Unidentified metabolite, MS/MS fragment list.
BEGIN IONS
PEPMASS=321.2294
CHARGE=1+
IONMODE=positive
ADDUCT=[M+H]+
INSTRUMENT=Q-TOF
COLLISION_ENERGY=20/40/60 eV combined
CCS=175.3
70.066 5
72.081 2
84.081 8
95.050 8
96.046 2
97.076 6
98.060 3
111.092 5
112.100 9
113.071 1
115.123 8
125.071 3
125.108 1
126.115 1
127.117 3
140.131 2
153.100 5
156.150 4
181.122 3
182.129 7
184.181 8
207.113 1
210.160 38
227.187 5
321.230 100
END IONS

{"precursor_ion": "C17H29N4O2+", "formula": "C17H28N4O2", "groups": "tertiary amine; urea; piperazine; pyrrolidine; furan", "smiles": "CCN1CCN(C2CCN(C(=O)NCCc3ccco3)C2)CC1"}
